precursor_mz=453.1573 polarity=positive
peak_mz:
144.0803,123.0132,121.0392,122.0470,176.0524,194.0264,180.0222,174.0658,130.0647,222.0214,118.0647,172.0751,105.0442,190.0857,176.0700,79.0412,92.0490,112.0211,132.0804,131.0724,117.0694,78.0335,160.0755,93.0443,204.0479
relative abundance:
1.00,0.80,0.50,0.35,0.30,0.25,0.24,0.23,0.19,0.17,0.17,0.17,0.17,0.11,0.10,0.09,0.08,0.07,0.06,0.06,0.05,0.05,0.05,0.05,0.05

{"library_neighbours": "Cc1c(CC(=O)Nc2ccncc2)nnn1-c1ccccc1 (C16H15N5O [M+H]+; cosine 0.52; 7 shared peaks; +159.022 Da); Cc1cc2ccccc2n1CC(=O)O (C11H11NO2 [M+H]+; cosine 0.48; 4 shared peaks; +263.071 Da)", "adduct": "[M+H]+", "formula": "C23H24N4O4S", "fragments": "190.0857 C11H12NO2+; 180.0222 C7H6N3OS+; 176.0700 C10H10NO2+; 176.0524 C10H10NS+; 144.0803 C10H10N+; 130.0647 C9H8N+; 118.0647 C8H8N+; 79.0412 C5H5N+", "smiles": "CC(C)(C)OC(=O)CN1C(=O)C(Sc2nnc(-c3ccncc3)o2)CCc2ccccc21", "instrument": "Orbitrap ID-X", "collision_energy": "NCE 60"}
